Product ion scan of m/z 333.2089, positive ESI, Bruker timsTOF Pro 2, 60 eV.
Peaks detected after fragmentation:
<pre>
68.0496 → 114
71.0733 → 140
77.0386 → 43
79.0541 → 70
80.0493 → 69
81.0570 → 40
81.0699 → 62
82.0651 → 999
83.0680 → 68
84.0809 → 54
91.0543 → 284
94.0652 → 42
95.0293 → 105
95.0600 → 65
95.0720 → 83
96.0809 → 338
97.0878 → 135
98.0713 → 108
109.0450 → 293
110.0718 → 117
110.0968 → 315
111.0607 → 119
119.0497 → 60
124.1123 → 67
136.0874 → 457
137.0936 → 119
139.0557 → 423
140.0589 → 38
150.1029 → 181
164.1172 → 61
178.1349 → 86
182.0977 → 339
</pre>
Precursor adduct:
[M+H]+
Mass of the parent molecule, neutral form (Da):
332.2012
Formula, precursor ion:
C18H26FN4O+
Anyone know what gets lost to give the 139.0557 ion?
C10H18N4
Formula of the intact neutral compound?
C18H25FN4O
Deduced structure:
Cc1nc(C)n(CC2CCCN(CCOc3ccccc3F)C2)n1
